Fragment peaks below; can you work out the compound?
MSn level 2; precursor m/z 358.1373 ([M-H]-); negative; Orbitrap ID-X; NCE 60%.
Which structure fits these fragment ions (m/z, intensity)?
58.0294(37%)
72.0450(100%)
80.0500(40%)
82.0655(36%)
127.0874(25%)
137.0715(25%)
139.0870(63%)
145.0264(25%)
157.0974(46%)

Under [M-H]-, neutral M equals 358.1373 + 1.0073 = 359.1446 Da.
Taking C16H20F3N3O3 from the 38 candidates at 5 ppm (-3.1 ppm error, RDBE 7).
Interpreting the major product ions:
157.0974 C7H13N2O2-, loss of C9H6F3NO
139.0870 C7H11N2O-, loss of C9H8F3NO2
137.0715 C7H9N2O-, loss of C9H10F3NO2
82.0655 C5H8N-, loss of C11H11F3N2O3
80.0500 C5H6N-, loss of C11H13F3N2O3
72.0450 C3H6NO-, loss of C13H13F3N2O2
58.0294 C2H4NO-, loss of C14H15F3N2O2
Fragment-to-structure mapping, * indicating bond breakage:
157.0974 *N1CC(O)C(CC(=O)NC)C1
139.0870 *C1CN(*)CC1CC(=O)NC
137.0715 *C1CN(*)CC1CC(=O)NC
72.0450 *CC(=O)NC
Answer: C16H20F3N3O3, CNC(=O)CC1CN(C(=O)NCc2cccc(C(F)(F)F)c2)CC1O
